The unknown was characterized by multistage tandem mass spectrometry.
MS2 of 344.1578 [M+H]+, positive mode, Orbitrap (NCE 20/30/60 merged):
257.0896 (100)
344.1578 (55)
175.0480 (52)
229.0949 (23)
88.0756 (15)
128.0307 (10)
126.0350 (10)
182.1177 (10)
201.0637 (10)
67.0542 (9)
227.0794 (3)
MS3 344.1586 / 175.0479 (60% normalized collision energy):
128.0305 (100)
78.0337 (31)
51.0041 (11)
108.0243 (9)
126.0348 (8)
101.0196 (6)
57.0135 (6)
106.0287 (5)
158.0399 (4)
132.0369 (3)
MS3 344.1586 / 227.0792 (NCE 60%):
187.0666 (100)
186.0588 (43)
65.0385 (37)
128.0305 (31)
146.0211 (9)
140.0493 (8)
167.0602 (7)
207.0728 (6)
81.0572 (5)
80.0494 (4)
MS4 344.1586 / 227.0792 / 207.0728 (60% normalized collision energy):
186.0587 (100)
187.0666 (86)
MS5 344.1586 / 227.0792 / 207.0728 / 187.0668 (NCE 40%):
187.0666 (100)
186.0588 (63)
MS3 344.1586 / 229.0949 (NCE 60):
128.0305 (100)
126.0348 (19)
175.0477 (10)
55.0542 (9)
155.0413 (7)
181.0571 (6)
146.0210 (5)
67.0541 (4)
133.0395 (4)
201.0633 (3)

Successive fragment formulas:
C16H21F3N3O2+, minus C9H15NO2 gives C7H6F3N2+
C16H21F3N3O2+, minus C5H11NO2 gives C11H10F3N2+, minus FH gives C11H9F2N2+, minus FH gives C11H8FN2+
C16H21F3N3O2+, minus C5H9NO2 gives C11H12F3N2+
What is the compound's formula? C16H20F3N3O2. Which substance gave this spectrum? 4-{1-[3-(trifluoromethyl)pyridin-2-yl]piperidine-4-carbonyl}morpholine. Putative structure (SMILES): O=C(C1CCN(c2ncccc2C(F)(F)F)CC1)N1CCOCC1.
